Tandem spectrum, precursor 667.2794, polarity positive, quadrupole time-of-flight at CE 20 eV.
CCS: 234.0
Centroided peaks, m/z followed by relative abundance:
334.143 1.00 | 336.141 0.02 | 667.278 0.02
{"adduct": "[2M+H]+", "neutral_mass": "333.1356", "formula": "C16H20ClN5O", "rdbe": "9"}
